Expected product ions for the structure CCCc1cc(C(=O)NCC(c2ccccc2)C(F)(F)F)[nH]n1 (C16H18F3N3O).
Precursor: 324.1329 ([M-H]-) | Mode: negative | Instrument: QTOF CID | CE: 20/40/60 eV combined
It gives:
105.0334,2;
109.0774,7 <C6H9N2->;
134.0719,9 <C7H8N3->;
152.0827,100 <C7H10N3O->;
164.0828,5 <C8H10N3O->;
264.1145,9 <C16H14N3O->;
284.1209,27 <C16H15FN3O->
Collision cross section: 244.1
